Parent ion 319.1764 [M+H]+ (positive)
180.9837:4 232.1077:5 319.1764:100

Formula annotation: C16H22N4O3. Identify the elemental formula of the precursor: C16H23N4O3+. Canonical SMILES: COc1cc2ncnc(N3CCN(CCO)CC3)c2cc1OC. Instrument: Orbitrap ID-X. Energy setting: 20% (normalized).
